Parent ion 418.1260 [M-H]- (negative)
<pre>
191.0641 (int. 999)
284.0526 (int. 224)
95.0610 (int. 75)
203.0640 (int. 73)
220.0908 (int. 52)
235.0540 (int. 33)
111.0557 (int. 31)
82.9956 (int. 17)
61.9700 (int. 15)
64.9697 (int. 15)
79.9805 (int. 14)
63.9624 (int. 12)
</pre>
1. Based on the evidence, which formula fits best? C20H25N3O3S2
2. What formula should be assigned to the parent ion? C20H24N3O3S2-
3. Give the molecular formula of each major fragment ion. 284.0526 C11H14N3O2S2-; 220.0908 C11H14N3S-; 203.0640 C11H11N2S-; 191.0641 C10H11N2S-; 95.0610 C5H7N2-
4. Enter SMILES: COc1ccc(CCS(=O)(=O)NCC(c2ccsc2)n2nc(C)cc2C)cc1
5. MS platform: Orbitrap ID-X
6. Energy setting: NCE 30%
